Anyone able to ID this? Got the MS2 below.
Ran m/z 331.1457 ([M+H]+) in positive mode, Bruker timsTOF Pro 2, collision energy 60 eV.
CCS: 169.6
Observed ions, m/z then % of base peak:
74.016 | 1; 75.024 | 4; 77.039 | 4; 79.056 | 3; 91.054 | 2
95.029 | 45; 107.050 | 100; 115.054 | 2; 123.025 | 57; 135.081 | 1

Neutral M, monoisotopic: 330.1380. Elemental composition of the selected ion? C18H20FN2O3+. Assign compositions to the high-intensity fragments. 123.025 C7H4FO+, 95.029 C6H4F+, 77.039 C6H5+. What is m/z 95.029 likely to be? C6H4F+. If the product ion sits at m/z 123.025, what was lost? C11H16N2O2. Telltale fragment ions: 77.039 = phenyl. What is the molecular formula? C18H19FN2O3. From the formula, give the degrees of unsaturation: 10. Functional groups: amide; phenol; benzene ring; aryl fluoride. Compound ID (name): 2-[(3-fluorophenyl)formamido]-N-[1-(4-hydroxyphenyl)propan-2-yl]acetamide. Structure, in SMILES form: CC(Cc1ccc(O)cc1)NC(=O)CNC(=O)c1cccc(F)c1.
